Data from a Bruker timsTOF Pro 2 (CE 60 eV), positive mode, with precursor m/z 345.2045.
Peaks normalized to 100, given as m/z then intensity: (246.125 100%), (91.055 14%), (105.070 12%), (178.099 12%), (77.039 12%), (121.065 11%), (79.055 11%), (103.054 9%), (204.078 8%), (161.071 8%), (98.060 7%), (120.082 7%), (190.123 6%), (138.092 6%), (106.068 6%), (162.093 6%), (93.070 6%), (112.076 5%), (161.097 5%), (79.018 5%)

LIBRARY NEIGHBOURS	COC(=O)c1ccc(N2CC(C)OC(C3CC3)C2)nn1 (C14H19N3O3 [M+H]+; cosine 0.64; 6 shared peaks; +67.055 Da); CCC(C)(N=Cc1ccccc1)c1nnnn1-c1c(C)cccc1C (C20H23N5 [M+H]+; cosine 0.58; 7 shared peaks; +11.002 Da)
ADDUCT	[M+H]+
NEUTRAL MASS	344.1961
FORMULA	C17H24N6O2
FRAGMENTS	246.125 C13H16N3O2+, 204.078 C10H10N3O2+, 178.099 C9H12N3O+, 161.071 C9H9N2O+, 138.092 C8H12NO+, 121.065 C8H9O+, 120.082 C8H10N+, 98.060 C5H8NO+
GROUPS	amide; piperidine; imidazole; pyrazole
SMILES	Cc1nccn1CCCC(=O)N1CCCC(c2cc(C(N)=O)[nH]n2)C1
NAME	3-{1-[4-(2-methyl-1H-imidazol-1-yl)butanoyl]piperidin-3-yl}-1H-pyrazole-5-carboxamide
